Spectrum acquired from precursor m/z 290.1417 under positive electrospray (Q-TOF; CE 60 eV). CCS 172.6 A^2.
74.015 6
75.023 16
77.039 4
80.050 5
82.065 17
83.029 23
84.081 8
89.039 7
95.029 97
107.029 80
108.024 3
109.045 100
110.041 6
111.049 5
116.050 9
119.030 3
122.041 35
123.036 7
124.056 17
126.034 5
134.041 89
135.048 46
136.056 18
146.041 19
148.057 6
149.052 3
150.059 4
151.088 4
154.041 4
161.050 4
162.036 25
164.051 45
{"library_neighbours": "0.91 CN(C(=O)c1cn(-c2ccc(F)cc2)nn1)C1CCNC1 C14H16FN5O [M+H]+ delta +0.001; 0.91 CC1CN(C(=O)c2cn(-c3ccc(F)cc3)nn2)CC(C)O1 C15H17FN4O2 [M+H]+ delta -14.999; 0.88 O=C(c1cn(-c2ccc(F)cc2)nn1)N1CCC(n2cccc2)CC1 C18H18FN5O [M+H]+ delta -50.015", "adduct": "[M+H]+", "candidate_formulas": "C16H20ClN3 (-0.5 ppm), C13H23NO4S (-1.2 ppm), C14H16FN5O (+1.9 ppm); 21 CHNOPSFCl formulas within 10 ppm", "formula": "C14H16FN5O", "precursor_ion": "C14H17FN5O+", "smiles": "NCC1CCN(C(=O)c2cn(-c3ccc(F)cc3)nn2)C1"}
